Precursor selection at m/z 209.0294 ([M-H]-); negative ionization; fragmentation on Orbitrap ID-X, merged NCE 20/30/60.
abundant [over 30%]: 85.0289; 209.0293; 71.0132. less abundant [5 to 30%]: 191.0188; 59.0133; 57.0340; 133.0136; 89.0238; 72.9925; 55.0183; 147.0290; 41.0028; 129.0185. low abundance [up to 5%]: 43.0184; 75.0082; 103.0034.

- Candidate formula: C6H10O8
- Indicative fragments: 59.0133 = acetate or sugar cross-ring ion
- Natural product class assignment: Fatty acids > Fatty Acids and Conjugates > Hydroxy fatty acids
- Which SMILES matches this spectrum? OC(=O)C(O)C(O)C(O)C(O)C(=O)O
- Assigned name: mucic acid
- In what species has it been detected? Homo sapiens, Solanum lycopersicum, Solanum tuberosum
